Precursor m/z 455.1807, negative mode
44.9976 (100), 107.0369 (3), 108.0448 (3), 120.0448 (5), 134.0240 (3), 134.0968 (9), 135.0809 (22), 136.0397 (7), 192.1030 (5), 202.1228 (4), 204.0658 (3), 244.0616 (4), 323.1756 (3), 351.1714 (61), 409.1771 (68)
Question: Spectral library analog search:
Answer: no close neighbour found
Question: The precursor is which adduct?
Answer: [M+HCOO]-
Question: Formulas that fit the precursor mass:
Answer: C21H25F3N2O3 (+1.9 ppm), C15H27F5N2O5 (-3.7 ppm), C23H26N2O5 (-4.1 ppm); 60 CHNOPSFCl formulas within 5 ppm
Question: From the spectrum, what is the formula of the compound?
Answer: C23H26N2O5
Question: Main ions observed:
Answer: 204.0658 C11H10NO3-, 202.1228 C13H16NO-, 136.0397 C7H6NO2-, 135.0809 C9H11O-, 134.0968 C9H12N-, 120.0448 C7H6NO-, 108.0448 C6H6NO-, 44.9976 CHO2-
Question: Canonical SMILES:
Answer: O(CC(=O)NCC1CC(=O)N(c2ccc3c(c2)OCO3)C1)c1ccc(C(C)C)cc1
Question: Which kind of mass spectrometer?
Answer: Orbitrap ID-X, MSn scans merged into one pseudo-MS2
Question: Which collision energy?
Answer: stepped or merged NCE 15/20/40/60
